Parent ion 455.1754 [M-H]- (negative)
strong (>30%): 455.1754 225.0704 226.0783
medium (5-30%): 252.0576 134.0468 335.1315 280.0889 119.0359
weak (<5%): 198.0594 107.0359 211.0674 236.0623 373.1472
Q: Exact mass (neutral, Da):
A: 456.1822
Q: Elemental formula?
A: C24H21FN8O
Q: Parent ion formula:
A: C24H20FN8O-
Q: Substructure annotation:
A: amide, benzene ring, piperidine, imidazole, aryl fluoride
Q: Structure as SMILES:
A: C1CN(c2ccc3nncn3n2)CCC1C(=O)Nc1ccc2nc(-c3cccc(F)c3)[nH]c2c1
Q: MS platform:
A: Orbitrap ID-X
Q: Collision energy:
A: NCE 20/60 merged
